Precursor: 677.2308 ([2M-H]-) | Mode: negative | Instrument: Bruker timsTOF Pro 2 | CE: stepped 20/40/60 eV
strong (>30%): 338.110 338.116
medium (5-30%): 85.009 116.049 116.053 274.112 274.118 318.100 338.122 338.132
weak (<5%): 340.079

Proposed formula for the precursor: C32H31F6N6O4-
Neutral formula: C16H16F3N3O2
Q: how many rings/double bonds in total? 9
Identify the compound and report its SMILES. C1C(C(F)(F)F)C(C(=O)O)CN1Cc1ccn(-c2ccccc2)n1
Known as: (3S,4S)-1-[(1-phenyl-1H-pyrazol-3-yl)methyl]-4-(trifluoromethyl)pyrrolidine-3-carboxylic acid
